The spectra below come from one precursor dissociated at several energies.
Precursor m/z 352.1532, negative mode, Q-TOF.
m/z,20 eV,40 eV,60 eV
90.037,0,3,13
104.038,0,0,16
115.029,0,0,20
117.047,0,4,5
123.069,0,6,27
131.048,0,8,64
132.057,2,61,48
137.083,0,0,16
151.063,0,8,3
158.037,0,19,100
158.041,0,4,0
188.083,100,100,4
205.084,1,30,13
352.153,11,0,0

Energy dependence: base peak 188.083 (C10H10N3O-) at low CE -> 158.037 (C8H4N3O-) at high CE.
By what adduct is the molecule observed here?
[M-H]-
Major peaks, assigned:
205.084 C8H9N6O-; 188.083 C10H10N3O-; 158.037 C8H4N3O-; 137.083 C6H9N4-; 132.057 C7H6N3-; 123.069 C5H7N4-; 90.037 C6H4N-
Formula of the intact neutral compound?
C17H19N7O2
Any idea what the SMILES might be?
CCC(=O)Nc1cccc(-c2noc(C3Cn4cnnc4CN3C)n2)c1
